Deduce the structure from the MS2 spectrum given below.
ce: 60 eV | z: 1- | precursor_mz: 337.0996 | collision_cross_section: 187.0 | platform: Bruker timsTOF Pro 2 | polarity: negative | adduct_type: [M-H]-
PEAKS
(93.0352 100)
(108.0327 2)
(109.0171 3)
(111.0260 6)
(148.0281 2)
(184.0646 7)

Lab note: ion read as [M-H]-, so M = 337.0996 + 1.0073 = 338.1069 Da.
Of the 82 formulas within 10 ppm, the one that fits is C19H15FN2O3 (+0.6 ppm, RDBE 13).
Main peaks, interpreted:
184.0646 C11H8N2O-, loss of C8H6FO2
111.0260 C6H4FO-, loss of C13H10N2O2
Bond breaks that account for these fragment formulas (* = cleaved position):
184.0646 *Nc1ccc(Oc2ccc(*)cc2)nc1
111.0260 *Oc1ccc(F)cc1
Structure: O=C(COc1ccccc1)Nc1ccc(Oc2ccc(F)cc2)nc1 (C19H15FN2O3).
